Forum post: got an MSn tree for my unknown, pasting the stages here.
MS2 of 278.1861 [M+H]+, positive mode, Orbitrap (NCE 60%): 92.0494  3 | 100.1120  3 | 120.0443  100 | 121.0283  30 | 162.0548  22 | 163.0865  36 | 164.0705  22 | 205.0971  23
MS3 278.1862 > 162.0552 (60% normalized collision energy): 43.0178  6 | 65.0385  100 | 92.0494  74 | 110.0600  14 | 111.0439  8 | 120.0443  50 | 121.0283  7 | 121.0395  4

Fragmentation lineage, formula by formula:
C15H24N3O2+ -(C6H16N2)-> C9H8NO2+
Formula	C15H23N3O2
Smiles	CCN(CC)CCNC(=O)c1ccc(NC(C)=O)cc1
Name	N-Acetylprocainamide
